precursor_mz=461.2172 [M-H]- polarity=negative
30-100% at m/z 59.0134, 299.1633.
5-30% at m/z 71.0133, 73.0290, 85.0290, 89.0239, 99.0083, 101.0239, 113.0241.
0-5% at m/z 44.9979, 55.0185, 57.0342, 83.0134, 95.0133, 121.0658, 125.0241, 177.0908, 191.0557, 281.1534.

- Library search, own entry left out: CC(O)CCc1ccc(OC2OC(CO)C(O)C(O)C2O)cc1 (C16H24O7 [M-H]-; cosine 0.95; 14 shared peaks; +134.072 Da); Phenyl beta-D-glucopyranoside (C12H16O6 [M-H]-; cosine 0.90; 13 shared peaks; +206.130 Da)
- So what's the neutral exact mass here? 462.2254
- Which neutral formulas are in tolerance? C15H32F2N6O8 (-1.1 ppm), C27H31FN4S (-1.9 ppm), C25H34O8 (-1.9 ppm), C16H36F2N6O3S2 (-2.9 ppm), C17H34F4N6S2 (+4.8 ppm); 88 CHNOPSFCl formulas within 5 ppm
- Which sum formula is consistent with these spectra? C25H34O8
- Precursor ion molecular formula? C25H33O8-
- Biosynthetic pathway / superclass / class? Shikimates and Phenylpropanoids; Diarylheptanoids; Linear diarylheptanoids
- Connectivity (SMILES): OCC1OC(OC(CCCCc2ccc(O)cc2)CCc2ccc(O)cc2)C(O)C(O)C1O
- Name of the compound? (2r,3r,4s,5s,6r)-2-[1,7-bis(4-hydroxyphenyl)heptan-3-yloxy]-6-(hydroxymethyl)oxane-3,4,5-triol
- Which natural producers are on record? Parthenocissus tricuspidata, Acer maximowiczianum and 3 more
- Instrument: Orbitrap ID-X
- Which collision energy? NCE 45%
